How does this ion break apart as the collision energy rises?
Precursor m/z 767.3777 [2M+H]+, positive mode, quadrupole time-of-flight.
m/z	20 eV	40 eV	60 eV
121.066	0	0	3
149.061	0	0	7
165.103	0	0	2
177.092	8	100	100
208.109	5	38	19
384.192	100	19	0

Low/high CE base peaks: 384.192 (C21H26N3O4+) / 177.092 (C11H13O2+).
Q: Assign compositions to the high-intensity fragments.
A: 384.192 C21H26N3O4+, 208.109 C10H14N3O2+, 177.092 C11H13O2+
Q: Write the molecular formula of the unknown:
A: C21H25N3O4
Q: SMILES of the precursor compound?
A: CCOc1ccc2c(c1)C(NC(=O)c1c[nH]c(C(=O)N3CCCC3)c1)CCO2
